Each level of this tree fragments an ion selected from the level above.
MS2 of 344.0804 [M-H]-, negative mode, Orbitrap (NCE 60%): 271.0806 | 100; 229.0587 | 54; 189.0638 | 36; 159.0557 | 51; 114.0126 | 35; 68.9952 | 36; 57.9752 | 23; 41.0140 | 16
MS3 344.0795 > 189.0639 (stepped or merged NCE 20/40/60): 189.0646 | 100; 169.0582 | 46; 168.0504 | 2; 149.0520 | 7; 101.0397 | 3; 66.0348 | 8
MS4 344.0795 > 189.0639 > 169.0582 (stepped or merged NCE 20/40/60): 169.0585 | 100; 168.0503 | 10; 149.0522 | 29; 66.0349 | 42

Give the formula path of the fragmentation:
C13H13F3N5OS- -(C5H5N3OS)-> C8H8F3N2- -(FH)-> C8H7F2N2-
{"formula": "C13H14F3N5OS", "smiles": "Cc1nnc(NC(=O)Cn2nc(C(F)(F)F)c3c2CCCC3)s1", "name": "N-(5-methyl-1,3,4-thiadiazol-2-yl)-2-[3-(trifluoromethyl)-4,5,6,7-tetrahydro-1H-indazol-1-yl]acetamide"}
